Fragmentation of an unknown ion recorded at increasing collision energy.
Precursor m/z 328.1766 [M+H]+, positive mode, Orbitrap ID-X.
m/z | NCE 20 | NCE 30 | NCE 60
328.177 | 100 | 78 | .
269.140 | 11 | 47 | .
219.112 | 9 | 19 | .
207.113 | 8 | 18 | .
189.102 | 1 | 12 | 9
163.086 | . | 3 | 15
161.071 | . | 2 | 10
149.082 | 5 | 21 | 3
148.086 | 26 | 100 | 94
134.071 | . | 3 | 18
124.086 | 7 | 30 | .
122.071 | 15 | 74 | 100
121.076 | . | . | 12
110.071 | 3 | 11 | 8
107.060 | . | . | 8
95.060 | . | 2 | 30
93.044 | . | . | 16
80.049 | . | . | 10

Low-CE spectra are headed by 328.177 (C17H22N5O2+); high-CE spectra are headed by 122.071 (C6H8N3+).
- Main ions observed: 219.112 C12H15N2O2+, 207.113 C11H15N2O2+, 189.102 C11H13N2O+, 163.086 C9H11N2O+, 148.086 C8H10N3+, 134.071 C7H8N3+, 124.086 C6H10N3+, 122.071 C6H8N3+
- Provide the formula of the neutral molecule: C17H21N5O2
- Canonical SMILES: Cc1ccc(N2CC(N(C)C(=O)c3noc4c3CCCC4)C2)nn1
